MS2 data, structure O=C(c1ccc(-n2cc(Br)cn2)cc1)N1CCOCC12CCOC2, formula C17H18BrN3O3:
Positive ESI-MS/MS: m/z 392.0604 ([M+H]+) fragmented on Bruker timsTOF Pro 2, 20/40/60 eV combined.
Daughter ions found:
114.047=2%
115.042=4%
142.053=24%
193.961=8%
220.971=17%
248.966=100%
392.061=68%
Collision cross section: 186.4
